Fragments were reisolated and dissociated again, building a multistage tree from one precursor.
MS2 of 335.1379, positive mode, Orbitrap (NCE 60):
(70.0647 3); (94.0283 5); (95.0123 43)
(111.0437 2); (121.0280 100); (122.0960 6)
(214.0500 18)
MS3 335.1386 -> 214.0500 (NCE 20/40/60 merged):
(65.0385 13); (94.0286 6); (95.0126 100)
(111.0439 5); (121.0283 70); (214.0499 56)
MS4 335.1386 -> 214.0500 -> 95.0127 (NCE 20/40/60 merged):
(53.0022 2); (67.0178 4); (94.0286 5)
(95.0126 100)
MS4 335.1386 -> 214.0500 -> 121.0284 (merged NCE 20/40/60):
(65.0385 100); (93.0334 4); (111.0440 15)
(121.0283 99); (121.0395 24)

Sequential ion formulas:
C20H19N2O3+ -(C8H11N)-> C12H8NO3+ -(C7H5NO)-> C5H3O2+
Ion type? [M+H]+
Write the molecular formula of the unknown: C20H18N2O3
Putative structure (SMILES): Cc1cc(C)cc(NC(=O)c2ccc(NC(=O)c3ccco3)cc2)c1
